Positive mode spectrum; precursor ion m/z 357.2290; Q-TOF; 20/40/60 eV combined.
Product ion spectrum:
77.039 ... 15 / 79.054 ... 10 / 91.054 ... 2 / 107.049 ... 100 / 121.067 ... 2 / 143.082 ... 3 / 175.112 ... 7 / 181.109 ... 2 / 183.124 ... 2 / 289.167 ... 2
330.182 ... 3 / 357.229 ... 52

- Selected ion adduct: [M+H]+
- Provide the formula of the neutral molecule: C20H28N4O2
- Enter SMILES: COC1CN(Cc2ccccc2OC2CCCC2)CC1c1cn(C)nn1
